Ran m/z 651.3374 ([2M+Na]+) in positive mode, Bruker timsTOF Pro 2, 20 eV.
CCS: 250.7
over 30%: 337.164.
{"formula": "C17H22N4O2", "precursor_ion": "C34H44N8NaO4+", "fragments": "337.164 C17H22N4NaO2+", "rdbe": "9"}
